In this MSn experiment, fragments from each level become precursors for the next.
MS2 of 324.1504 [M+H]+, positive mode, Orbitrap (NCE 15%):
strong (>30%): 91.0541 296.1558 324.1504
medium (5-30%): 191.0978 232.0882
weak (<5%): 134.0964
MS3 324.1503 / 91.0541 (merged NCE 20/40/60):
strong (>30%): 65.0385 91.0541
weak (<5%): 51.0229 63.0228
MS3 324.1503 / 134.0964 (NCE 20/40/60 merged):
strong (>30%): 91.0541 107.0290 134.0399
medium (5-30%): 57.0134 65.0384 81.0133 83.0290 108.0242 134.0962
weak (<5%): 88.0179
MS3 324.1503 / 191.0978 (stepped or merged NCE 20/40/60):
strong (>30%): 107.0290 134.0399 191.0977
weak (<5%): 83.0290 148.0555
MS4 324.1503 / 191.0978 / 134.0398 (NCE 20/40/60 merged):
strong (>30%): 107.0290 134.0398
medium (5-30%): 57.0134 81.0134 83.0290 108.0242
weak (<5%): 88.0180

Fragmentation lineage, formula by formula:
C19H19FN3O+, minus C12H12FN3O gives C7H7+
C19H19FN3O+, minus C10H7FN2O gives C9H12N+
C19H19FN3O+, minus C8H7NO gives C11H12FN2+, minus C3H7N gives C8H5FN+
Which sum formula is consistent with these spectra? C19H18FN3O. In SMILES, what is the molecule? N#Cc1ccc(CN2CCN(Cc3ccccc3)C(=O)C2)c(F)c1.
